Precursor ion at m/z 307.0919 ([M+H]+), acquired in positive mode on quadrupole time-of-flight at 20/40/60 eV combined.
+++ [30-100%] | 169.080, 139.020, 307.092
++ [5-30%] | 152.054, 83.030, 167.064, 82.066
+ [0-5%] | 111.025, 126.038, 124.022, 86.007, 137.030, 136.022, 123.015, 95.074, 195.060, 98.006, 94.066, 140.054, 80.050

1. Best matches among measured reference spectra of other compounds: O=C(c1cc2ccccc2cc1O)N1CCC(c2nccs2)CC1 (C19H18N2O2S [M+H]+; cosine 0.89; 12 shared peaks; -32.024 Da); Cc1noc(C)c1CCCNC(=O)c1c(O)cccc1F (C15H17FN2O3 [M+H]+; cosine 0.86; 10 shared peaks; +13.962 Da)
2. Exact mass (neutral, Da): 306.0838
3. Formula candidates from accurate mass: C14H14N2O6 (-1.8 ppm), C15H15FN2O2S (+2.6 ppm), C8H20Cl2N4O4 (-5.0 ppm); 61 CHNOPSFCl formulas within 10 ppm
4. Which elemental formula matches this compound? C15H15FN2O2S
5. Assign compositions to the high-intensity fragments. 139.020 C7H4FO2+, 126.038 C6H8NS+, 111.025 C6H4FO+, 83.030 C5H4F+, 82.066 C5H8N+
6. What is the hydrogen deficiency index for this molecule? 9
7. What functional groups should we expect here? amide, phenol, benzene ring, piperidine, thiazole, aryl fluoride
8. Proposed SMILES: O=C(c1c(O)cccc1F)N1CCC(c2nccs2)CC1
